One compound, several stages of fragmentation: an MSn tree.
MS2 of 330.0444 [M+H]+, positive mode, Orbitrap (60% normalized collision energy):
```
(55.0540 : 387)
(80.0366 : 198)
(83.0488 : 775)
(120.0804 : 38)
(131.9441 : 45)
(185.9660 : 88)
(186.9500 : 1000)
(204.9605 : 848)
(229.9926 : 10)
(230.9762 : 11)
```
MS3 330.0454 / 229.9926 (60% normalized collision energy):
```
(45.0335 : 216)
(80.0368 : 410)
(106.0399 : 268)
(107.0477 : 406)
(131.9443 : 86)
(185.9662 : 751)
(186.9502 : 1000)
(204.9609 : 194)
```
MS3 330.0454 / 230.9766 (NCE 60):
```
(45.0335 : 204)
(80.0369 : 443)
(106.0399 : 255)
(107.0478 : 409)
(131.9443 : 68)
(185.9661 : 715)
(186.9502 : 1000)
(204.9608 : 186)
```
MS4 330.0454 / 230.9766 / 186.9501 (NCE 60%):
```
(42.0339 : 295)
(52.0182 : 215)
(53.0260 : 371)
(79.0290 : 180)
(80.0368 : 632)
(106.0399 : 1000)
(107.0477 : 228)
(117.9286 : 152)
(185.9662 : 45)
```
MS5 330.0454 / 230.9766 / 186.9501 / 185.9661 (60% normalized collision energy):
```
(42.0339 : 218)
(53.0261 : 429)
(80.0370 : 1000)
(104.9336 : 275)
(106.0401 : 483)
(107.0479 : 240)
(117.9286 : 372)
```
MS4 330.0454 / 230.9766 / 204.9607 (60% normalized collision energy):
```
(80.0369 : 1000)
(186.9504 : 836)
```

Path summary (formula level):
C12H17BrN3O3+, minus C5H8O2 gives C7H9BrN3O+
C12H17BrN3O3+, minus C5H9NO gives C7H8BrN2O2+, minus C2H4O gives C5H4BrN2O+
C12H17BrN3O3+, minus C5H9NO gives C7H8BrN2O2+, minus C2H2 gives C5H6BrN2O2+
Question: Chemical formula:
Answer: C12H16BrN3O3
Question: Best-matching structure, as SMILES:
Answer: Cn1cc(Br)c(C(=O)N2CCOC3(CCOC3)C2)n1
